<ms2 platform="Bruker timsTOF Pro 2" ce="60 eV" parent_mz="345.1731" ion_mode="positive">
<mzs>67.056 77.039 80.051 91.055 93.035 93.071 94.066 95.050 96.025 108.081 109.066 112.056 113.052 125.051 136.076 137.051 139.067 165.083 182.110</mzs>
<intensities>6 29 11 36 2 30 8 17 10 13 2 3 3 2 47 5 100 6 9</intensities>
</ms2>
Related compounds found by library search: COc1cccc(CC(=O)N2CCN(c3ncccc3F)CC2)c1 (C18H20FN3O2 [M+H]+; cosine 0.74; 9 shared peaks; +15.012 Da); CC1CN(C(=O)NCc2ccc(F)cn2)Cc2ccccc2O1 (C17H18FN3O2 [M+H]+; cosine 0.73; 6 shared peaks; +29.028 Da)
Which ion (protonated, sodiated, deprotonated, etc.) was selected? [M+H]+
Which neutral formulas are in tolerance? C18H21FN4O2 (+2.8 ppm), C10H20N10O4 (-3.1 ppm), C15H25ClF4N2 (+4.6 ppm), C13H30ClN2O4P (+7.7 ppm), C17H29ClN2OS (-9.0 ppm); 53 CHNOPSFCl formulas within 10 ppm
Formula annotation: C18H21FN4O2
Neutral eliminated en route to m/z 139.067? C11H14N2O2
Give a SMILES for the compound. O=C1NC2(C(=O)N3CCN(c4ccc(F)cn4)CC3)CC3CC1C2C3
